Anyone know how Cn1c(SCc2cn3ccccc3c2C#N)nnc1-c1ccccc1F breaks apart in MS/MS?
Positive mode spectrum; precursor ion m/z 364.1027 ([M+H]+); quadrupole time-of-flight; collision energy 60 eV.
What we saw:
w [<5%]: 77.0386,102.0360,153.0450
m [5-30%]: 78.0338,101.0389,129.0482
s [>30%]: 128.0499,155.0609
